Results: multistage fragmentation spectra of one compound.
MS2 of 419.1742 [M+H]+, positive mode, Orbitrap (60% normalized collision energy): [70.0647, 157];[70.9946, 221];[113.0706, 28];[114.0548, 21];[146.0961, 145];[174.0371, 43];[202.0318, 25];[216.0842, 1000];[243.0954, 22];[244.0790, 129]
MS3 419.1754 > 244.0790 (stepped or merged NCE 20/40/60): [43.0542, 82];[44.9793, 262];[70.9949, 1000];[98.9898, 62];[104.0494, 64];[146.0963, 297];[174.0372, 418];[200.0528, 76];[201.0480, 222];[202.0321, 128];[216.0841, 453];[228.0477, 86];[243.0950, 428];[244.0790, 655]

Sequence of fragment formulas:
C20H27N4O4S+ -(C6H13N3O3)-> C14H14NOS+
Q: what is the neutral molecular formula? C20H26N4O4S
Tentative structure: CC(C)c1ccc(-c2nc(CC(=O)NC(CCCNC(N)=O)C(=O)O)cs2)cc1
